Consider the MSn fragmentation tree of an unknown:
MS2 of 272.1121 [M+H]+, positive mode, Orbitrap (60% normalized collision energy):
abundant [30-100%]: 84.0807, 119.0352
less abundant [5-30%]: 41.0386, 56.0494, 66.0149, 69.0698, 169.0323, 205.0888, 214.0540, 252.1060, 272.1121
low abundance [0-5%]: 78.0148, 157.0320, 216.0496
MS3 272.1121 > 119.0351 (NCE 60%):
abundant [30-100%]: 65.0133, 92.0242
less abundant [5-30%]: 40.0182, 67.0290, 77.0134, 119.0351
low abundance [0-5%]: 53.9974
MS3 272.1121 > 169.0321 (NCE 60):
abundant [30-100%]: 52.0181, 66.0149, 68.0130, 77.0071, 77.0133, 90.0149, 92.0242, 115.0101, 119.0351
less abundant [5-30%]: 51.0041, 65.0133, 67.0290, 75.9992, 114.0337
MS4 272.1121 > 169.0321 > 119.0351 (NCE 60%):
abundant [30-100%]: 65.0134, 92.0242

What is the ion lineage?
C11H13F3N5+ -(C6H10F3N)-> C5H3N4+
C11H13F3N5+ -(C5H10FN)-> C6H3F2N4+ -(CF2)-> C5H3N4+
- Deduce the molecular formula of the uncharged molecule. C11H12F3N5
- Structure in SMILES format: FC(F)(F)c1nc(N2CCCCC2)c2[nH]cnc2n1
